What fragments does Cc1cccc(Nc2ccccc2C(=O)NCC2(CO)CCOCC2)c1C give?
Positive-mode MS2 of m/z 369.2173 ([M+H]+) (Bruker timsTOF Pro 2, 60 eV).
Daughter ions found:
tall (above 30% of base peak): m/z 209.084 224.108
medium (5-30%): m/z 208.077 180.082
short (below 5%): m/z 222.092 223.100 179.073
